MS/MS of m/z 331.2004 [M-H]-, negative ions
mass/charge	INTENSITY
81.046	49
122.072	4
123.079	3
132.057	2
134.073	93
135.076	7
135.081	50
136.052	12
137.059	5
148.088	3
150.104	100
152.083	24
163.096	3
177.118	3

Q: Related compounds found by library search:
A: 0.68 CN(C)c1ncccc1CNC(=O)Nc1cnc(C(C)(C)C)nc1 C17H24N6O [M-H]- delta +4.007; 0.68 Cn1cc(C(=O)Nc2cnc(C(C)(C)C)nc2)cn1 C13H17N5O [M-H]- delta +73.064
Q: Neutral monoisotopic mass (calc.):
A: 332.2073
Q: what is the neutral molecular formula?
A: C15H24N8O
Q: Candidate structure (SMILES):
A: CC(C)(C)c1n[nH]c(C2CN(Cc3nnnn3C3CC3)CCO2)n1
Q: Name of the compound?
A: 2-(3-tert-butyl-1H-1,2,4-triazol-5-yl)-4-[(1-cyclopropyl-1H-1,2,3,4-tetrazol-5-yl)methyl]morpholine
Q: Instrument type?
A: Bruker timsTOF Pro 2
Q: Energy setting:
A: 60 eV
Q: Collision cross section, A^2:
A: 178.2
